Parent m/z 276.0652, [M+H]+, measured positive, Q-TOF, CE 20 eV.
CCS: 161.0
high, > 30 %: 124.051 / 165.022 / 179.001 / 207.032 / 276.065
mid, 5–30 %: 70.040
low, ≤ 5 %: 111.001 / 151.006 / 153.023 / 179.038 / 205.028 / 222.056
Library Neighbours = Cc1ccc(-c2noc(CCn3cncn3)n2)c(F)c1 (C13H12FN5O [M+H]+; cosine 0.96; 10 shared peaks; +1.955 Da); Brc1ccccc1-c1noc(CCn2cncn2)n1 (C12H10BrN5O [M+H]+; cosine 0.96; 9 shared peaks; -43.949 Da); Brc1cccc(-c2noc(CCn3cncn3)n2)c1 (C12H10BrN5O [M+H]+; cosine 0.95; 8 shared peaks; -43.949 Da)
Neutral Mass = 275.0574
Formula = C12H10ClN5O
Smiles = Clc1ccccc1-c1noc(CCn2cncn2)n1
